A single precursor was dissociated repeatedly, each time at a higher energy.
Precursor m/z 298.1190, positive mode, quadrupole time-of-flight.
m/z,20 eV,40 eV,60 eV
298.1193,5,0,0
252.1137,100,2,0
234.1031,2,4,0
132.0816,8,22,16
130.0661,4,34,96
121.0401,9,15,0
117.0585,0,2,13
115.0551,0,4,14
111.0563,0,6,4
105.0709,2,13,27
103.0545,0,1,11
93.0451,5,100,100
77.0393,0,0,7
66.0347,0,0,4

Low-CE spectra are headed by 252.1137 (C15H14N3O+); high-CE spectra are headed by 93.0451 (C5H5N2+).
ADDUCT	[M+H]+
FRAGMENTS	252.1137 C15H14N3O+; 132.0816 C9H10N+; 130.0661 C9H8N+; 121.0401 C6H5N2O+; 117.0585 C8H7N+; 115.0551 C9H7+; 105.0709 C8H9+; 103.0545 C8H7+
FORMULA	C16H15N3O3
SMILES	Cc1cnc(C(=O)N2Cc3ccccc3CC2C(=O)O)cn1
